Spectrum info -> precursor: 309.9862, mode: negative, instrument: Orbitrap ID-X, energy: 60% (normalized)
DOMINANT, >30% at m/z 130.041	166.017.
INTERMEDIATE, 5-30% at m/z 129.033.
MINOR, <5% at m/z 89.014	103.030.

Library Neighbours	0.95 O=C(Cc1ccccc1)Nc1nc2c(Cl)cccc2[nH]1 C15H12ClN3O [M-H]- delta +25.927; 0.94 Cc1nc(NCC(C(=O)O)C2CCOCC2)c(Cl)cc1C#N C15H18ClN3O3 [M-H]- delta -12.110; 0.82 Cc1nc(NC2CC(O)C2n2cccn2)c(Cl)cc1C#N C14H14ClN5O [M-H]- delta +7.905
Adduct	[M-H]-
Candidate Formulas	C13H11ClNO2PS (-0.6 ppm), C11H9Cl2F2NO3 (+2.3 ppm), C11H6ClN3O6 (-3.3 ppm), C9H5ClF3N3O4 (+4.5 ppm); 33 CHNOPSFCl formulas within 5 ppm
Formula	C11H6ClN3O6
Fragments	166.017 C7H5ClN3-; 130.041 C7H4N3-; 129.033 C7H3N3-
Smiles	N#Cc1cc(NC(=O)C(=O)O)c(Cl)c(NC(=O)C(=O)O)c1
Name	Lodoxamide
